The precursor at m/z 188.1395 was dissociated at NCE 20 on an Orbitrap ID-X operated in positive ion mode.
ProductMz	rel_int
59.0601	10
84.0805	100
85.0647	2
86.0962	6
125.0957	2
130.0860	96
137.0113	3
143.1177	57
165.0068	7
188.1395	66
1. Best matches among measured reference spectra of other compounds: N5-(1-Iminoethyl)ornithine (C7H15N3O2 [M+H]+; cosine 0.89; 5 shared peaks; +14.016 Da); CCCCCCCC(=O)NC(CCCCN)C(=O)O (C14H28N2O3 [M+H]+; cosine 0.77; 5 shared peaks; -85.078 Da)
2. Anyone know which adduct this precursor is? [M+H]+
3. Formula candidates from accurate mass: C8H17N3O2 (+0.8 ppm)
4. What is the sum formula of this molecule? C8H17N3O2
5. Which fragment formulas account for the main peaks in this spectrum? 143.1177 C7H15N2O+, 130.0860 C6H12NO2+, 86.0962 C5H12N+, 84.0805 C5H10N+, 59.0601 C2H7N2+
6. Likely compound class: Organic acids and derivatives > Carboxylic acids and derivatives > Amino acids, peptides, and analogues
7. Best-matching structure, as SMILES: CC(N)=NCCCCC(N)C(=O)O
